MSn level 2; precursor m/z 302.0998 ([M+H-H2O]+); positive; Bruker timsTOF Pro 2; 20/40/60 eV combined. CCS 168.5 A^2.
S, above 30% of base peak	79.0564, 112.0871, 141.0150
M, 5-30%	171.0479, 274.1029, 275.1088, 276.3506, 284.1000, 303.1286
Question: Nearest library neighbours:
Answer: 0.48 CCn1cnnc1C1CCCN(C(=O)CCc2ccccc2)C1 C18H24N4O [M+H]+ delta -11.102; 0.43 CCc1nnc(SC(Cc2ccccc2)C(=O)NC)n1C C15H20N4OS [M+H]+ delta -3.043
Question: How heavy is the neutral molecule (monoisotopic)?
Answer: 319.1020
Question: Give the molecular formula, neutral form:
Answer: C17H15F2NO3
Question: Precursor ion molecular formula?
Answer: C17H14F2NO2+
Question: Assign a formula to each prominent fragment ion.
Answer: 274.1029 C16H14F2NO+; 141.0150 C7H3F2O+
Question: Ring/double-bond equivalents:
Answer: 10
Question: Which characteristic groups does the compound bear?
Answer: carboxylic acid, amide, benzene ring, aryl fluoride
Question: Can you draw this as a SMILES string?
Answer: CC(CNC(=O)c1cc(F)cc(F)c1)(C(=O)O)c1ccccc1
